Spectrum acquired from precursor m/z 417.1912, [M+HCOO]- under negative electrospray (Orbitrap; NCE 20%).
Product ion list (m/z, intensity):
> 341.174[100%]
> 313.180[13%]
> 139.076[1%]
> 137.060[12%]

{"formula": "C22H28O5", "fragments": "341.174 C21H25O4-; 313.180 C20H25O3-; 137.060 C8H9O2-", "smiles": "CC1CC2C3CCC4=CC(=O)C=CC4(C)C3C(=O)CC2(C)C1(O)C(=O)CO", "name": "meprednisone"}
